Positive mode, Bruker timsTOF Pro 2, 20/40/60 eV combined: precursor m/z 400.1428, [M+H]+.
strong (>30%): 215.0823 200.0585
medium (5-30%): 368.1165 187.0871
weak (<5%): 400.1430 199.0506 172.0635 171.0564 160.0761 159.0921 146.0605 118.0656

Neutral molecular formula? C21H22ClN3O3
What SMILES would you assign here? COc1ccccc1-c1nn(C)cc1C(=O)NCC(OC)c1ccccc1Cl
